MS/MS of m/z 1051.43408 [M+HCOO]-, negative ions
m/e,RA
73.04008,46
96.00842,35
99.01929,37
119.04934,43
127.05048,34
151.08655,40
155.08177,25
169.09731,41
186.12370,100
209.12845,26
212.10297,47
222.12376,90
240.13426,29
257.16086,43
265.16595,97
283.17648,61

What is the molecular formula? C43H66N12O12S2. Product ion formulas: 240.13426 C11H18N3O3-; 222.12376 C11H16N3O2-; 73.04008 C2H5N2O-. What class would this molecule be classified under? Amino acids, peptides, and analogues. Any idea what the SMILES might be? CCC(C)C1NC(=O)C(Cc2ccc(O)cc2)NC(=O)C(N)CSSCC(C(=O)N2CCCC2C(=O)NC(CC(C)C)C(=O)NCC(N)=O)NC(=O)C(CC(N)=O)NC(=O)C(CCC(N)=O)NC1=O. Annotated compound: oxystin. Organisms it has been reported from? Oxystelma esculentum. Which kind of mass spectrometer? Orbitrap ID-X. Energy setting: NCE 60.
